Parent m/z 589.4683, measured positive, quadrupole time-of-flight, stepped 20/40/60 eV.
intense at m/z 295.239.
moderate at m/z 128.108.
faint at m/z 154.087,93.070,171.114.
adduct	[2M+H]+
formula	C17H30N2O2
smiles	C(C1CCCCC1)C(C)NC(=O)N1C2CCC1CC(O)C2
